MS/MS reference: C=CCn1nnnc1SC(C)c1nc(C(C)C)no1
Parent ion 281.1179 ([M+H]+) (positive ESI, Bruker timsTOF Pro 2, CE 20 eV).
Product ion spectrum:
m/z (Th):
74.0067,100.0225,101.0174,111.0672,115.0331,129.0125,139.0871,140.0946,141.0490,143.0645,169.0548,171.0593,197.0498,198.0703,238.1021,281.1183
RA:
0.06,0.04,1.00,0.07,0.07,0.09,0.11,0.08,0.05,0.37,0.08,0.68,0.06,0.05,0.03,0.26
CCS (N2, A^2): 160.9
